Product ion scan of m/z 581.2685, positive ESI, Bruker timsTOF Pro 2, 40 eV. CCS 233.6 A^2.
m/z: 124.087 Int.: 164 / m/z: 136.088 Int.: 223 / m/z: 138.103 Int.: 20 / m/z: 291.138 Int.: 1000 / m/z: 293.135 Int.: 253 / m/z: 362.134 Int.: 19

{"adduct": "[2M+H]+", "formula": "C15H19ClN4", "fragments": "291.138 C15H20ClN4+, 136.088 C7H10N3+, 124.087 C6H10N3+", "rdbe": "8", "smiles": "CCc1ccc(NCc2nnc3n2CCCC3)cc1Cl"}
